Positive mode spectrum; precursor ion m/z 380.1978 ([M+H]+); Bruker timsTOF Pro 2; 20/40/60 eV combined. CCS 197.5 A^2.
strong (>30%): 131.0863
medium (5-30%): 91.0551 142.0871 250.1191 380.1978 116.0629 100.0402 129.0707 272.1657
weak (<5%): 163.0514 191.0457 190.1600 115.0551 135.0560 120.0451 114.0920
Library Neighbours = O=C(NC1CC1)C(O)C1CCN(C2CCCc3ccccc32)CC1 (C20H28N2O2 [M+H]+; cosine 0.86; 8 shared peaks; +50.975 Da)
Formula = C22H25N3O3
Rdbe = 12
Smiles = CCCN(C(=O)CCc1nc(-c2ccoc2)no1)C1CCc2ccccc2C1
